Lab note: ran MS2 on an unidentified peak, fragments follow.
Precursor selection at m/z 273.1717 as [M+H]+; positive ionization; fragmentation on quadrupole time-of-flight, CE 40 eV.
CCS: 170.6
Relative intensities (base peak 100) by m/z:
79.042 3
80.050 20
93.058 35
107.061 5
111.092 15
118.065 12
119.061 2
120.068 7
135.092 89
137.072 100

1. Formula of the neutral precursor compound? C15H20N4O
2. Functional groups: amide, pyridine, pyrazole
3. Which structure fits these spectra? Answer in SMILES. CCN(Cc1ccncc1)C(=O)c1c(C)nn(C)c1C
4. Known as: N-ethyl-1,3,5-trimethyl-N-[(pyridin-4-yl)methyl]-1H-pyrazole-4-carboxamide
